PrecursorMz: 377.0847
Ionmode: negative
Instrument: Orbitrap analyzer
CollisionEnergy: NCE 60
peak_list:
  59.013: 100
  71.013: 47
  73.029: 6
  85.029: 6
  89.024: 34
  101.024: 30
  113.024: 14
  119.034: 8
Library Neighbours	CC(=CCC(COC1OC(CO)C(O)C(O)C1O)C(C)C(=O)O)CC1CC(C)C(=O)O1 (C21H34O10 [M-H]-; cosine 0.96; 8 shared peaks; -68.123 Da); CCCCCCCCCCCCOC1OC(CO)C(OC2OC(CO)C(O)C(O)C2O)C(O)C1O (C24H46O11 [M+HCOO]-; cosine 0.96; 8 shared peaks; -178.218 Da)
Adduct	[M+Cl]-
Formula	C12H22O11
Precursor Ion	C12H22ClO11-
Groups	alcohol, glycoside
Smiles	OC1C(O)C(CO)OC(OCC2OC(O)(CO)C(O)C2O)C1O
